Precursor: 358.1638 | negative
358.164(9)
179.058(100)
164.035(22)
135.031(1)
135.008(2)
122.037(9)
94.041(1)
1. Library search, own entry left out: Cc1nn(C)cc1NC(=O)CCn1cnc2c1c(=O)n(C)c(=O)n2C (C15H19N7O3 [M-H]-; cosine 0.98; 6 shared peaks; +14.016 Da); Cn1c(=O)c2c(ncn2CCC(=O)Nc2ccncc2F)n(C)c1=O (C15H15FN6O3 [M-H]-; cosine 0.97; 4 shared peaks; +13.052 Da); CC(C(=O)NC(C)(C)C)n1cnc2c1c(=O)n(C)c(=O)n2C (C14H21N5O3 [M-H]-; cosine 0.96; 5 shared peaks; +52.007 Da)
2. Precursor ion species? [M-H]-
3. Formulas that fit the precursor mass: C16H21N7O3 (+1.4 ppm), C16H29N3O2S2 (+2.7 ppm), C15H28F3NO3S (-8.7 ppm); 57 CHNOPSFCl formulas within 10 ppm
4. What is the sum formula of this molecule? C16H21N7O3
5. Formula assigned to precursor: C16H20N7O3-
6. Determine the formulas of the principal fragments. 179.058 C7H7N4O2-
7. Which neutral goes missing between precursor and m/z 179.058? C9H13N3O
8. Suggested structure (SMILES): n1(C)c(=O)c2c(ncn2CCC(=O)Nc2c(C)c(C)nn2C)n(C)c1=O
9. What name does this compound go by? 3-(1,3-dimethyl-2,6-dioxo-2,3,6,7-tetrahydro-1H-purin-7-yl)-N-(1,3,4-trimethyl-1H-pyrazol-5-yl)propanamide
10. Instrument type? Bruker timsTOF Pro 2
11. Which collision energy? 20/40/60 eV combined
12. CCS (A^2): 190.8
